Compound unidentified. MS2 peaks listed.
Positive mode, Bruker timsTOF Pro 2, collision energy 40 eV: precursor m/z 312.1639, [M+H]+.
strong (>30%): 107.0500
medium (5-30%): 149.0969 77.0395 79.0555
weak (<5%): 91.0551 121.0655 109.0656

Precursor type [M+H]+; M(neutral) = 312.1639 - 1.0073 = 311.1566 Da.
Of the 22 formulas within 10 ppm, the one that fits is C16H25NO3S (+3.6 ppm, RDBE 5).
Assigned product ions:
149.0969 C10H13O+, loss of C6H13NO2S
107.0500 C7H7O+, loss of C9H19NO2S
79.0555 C6H7+, loss of C10H19NO3S
77.0395 C6H5+, loss of C10H21NO3S; phenyl
Fragmentation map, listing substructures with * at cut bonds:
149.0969 *Cc1ccccc1OC(C)C
107.0500 *Cc1ccccc1O*
79.0555 *c1ccccc1*
77.0395 *c1ccccc1*
Result: 3-[ethyl({[2-(propan-2-yloxy)phenyl]methyl})amino]-1lambda6-thiolane-1,1-dione | C16H25NO3S | CCN(Cc1ccccc1OC(C)C)C1CCS(=O)(=O)C1
